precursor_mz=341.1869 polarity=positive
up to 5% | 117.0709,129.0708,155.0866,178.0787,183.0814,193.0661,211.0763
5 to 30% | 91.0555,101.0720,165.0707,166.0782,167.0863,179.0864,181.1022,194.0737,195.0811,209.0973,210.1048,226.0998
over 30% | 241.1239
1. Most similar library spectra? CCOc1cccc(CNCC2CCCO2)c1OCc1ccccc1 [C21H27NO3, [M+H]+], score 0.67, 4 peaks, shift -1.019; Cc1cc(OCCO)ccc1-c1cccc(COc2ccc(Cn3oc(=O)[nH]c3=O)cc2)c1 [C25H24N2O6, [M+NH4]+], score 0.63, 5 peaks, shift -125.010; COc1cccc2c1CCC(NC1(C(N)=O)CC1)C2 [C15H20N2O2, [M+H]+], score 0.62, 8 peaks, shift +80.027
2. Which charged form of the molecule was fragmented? [M+H]+
3. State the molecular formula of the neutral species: C20H24N2O3
4. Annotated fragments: 241.1239 C16H17O2+; 226.0998 C15H14O2+; 210.1048 C15H14O+
5. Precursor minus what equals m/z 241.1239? C4H8N2O
6. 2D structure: COc1ccc(CC(NC(=O)N2CCC2)c2ccccc2)cc1OC
7. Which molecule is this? N-[2-(3,4-dimethoxyphenyl)-1-phenylethyl]azetidine-1-carboxamide
8. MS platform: Bruker timsTOF Pro 2
9. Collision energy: stepped 20/40/60 eV
10. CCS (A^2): 184.1
